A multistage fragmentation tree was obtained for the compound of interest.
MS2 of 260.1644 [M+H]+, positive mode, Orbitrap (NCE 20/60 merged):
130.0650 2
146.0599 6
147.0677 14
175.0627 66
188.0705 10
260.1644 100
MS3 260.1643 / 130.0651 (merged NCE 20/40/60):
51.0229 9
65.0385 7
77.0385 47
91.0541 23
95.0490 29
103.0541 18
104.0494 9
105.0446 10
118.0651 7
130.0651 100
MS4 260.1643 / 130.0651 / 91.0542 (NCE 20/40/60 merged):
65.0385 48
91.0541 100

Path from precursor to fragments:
C16H22NO2+, minus C7H14O2 gives C9H8N+, minus C2HN gives C7H7+
- Which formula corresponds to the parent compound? C16H21NO2
- What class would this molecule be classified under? Organoheterocyclic compounds / Quinolines and derivatives
- Can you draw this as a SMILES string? CCCCCCCc1[nH]c2ccccc2c(=O)c1O
- What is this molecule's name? 2-HEPTYL-3-HYDROXY-4-QUINOLONE
